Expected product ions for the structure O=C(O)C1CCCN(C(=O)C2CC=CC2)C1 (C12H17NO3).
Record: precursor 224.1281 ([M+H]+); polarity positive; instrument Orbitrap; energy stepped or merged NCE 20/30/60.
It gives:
67.0539,999 C5H7+|130.0859,907 C6H12NO2+|224.1279,576 C12H18NO3+|84.0804,547 C5H10N+|112.0753,308 C6H10NO+|206.1174,245 C12H16NO2+|56.0492,76 C3H6N+|65.0382,68 C5H5+|95.0488,63 C6H7O+|178.1223,52 C11H16NO+|41.0384,39 C3H5+|128.0701,35 C6H10NO2+|180.1382,35 C11H18NO+|55.0540,27 C4H7+
